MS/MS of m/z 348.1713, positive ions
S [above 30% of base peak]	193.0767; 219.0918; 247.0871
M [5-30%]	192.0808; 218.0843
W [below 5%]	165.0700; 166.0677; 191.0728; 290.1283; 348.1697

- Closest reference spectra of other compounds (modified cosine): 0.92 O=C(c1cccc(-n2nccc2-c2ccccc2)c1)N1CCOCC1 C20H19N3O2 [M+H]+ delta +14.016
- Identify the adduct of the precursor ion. [M+H]+
- Formula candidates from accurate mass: C21H21N3O2 (+1.9 ppm), C14H26FN5S2 (+7.7 ppm), C14H28ClF2NO4 (-10.0 ppm); 52 CHNOPSFCl formulas within 10 ppm
- What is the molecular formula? C21H21N3O2
- Structural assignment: CC1COCCN1C(=O)c1cccc(-n2nccc2-c2ccccc2)c1
- MS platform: Bruker timsTOF Pro 2
- Energy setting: 40 eV
- CCS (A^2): 187.8
